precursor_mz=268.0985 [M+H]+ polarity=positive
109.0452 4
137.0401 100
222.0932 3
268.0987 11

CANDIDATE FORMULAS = C13H14FNO4 (+2.0 ppm), C9H19ClN3O2P (+3.3 ppm), C14H15F2NS (+7.1 ppm); 20 CHNOPSFCl formulas within 10 ppm
FORMULA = C13H14FNO4
FRAGMENTS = 137.0401 C8H6FO+, 109.0452 C7H6F+
DIAGNOSTIC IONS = 109.0452 = fluorobenzyl
GROUPS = carboxylic acid; amide; benzene ring; aryl fluoride
SMILES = N(C(=O)c1cccc(F)c1C)C1(C(=O)O)CCOC1
INSTRUMENT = Bruker timsTOF Pro 2
COLLISION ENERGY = 20 eV
CCS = 155.9
